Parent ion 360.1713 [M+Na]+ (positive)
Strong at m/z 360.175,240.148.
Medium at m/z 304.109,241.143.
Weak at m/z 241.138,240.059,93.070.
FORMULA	C17H27N3O2S
FRAGMENTS	304.109 C13H19N3NaO2S+; 240.148 C13H19N3Na+
NAME	6-(2-methylpropane-2-sulfonyl)-N-[1-(prop-2-en-1-yl)piperidin-4-yl]pyridin-3-amine
SMILES	C=CCN1CCC(Nc2ccc(S(=O)(=O)C(C)(C)C)nc2)CC1
INSTRUMENT	Bruker timsTOF Pro 2
COLLISION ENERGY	stepped 20/40/60 eV
CCS	202.8
